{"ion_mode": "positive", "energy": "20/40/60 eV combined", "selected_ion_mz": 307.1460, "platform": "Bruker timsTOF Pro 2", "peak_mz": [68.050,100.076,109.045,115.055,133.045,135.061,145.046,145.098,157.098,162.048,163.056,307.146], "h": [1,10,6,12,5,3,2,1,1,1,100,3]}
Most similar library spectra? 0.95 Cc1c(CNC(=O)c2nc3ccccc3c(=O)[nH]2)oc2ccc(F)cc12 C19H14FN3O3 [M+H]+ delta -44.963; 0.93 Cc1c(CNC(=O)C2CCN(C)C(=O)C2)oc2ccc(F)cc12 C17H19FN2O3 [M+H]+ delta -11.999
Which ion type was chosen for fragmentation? [M+H]+
Molecular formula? C16H19FN2O3
Which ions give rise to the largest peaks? 163.056 C10H8FO+; 133.045 C9H6F+; 115.055 C9H7+; 109.045 C7H6F+; 100.076 C5H10NO+
Suggested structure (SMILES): c1c(F)ccc2oc(CNC(=O)C3CC(OC)CN3)c(C)c12
